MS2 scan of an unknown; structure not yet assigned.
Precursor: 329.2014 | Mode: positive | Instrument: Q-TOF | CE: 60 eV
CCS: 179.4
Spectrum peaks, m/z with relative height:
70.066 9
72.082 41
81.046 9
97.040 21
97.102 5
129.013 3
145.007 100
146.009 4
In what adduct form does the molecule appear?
[M+H]+
Candidate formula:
C15H28N4O2S
What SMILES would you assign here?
CN(C)CCN(CC1CCCCC1)S(=O)(=O)c1cnn(C)c1
